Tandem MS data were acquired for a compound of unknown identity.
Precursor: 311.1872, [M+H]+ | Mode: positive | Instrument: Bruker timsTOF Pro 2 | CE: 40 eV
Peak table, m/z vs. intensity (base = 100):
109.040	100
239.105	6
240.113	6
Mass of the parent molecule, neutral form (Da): 310.1794. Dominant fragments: 240.113 C14H14N3O+; 239.105 C14H13N3O+; 109.040 C5H5N2O+. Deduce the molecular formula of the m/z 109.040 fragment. C5H5N2O+. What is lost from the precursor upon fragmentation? C4H9N (pyrrolidine) to 240.113. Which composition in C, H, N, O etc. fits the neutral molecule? C18H22N4O. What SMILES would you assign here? Cn1cc(C(=O)N2CCc3c(CN4CCCC4)cccc32)cn1.
